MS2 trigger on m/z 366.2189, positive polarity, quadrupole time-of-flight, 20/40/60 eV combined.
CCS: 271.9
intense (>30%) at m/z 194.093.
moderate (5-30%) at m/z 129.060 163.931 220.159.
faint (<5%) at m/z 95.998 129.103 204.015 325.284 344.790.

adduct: [M+H]+
precursor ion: C22H28N3O2+
formula: C22H27N3O2
smiles: Cc1cc(-c2nnc(CNC3CC(C)(C)CCc4ccccc43)o2)c(C)o1
